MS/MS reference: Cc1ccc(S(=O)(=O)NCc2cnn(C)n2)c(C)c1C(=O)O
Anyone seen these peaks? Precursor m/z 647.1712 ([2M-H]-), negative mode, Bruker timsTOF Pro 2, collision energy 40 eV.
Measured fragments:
175.0296 | 5 (C4H7N4O2S-)
184.0439 | 100 (C8H10NO2S-)
279.0923 | 60 (C12H15N4O2S-)
323.0820 | 94 (C13H15N4O4S-)
